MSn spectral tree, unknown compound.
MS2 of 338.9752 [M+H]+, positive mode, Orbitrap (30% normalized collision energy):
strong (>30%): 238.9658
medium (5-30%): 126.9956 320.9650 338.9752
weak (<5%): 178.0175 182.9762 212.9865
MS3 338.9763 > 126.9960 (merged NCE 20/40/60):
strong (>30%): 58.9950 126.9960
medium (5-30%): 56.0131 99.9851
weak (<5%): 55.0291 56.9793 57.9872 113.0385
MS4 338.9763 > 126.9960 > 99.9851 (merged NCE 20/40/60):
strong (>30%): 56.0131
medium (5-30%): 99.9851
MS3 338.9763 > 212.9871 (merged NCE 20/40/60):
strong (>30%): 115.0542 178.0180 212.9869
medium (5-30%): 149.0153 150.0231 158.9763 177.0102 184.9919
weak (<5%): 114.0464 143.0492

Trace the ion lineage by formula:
C14H9Cl2N2O2S+ -(C10H6Cl2O)-> C4H3N2OS+ -(CHN)-> C3H2NOS+
C14H9Cl2N2O2S+ -(C4H2N2OS)-> C10H7Cl2O+
Elemental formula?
C14H8Cl2N2O2S
Best-matching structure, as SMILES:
O=C(Nc1nccs1)c1ccc(-c2ccc(Cl)cc2Cl)o1
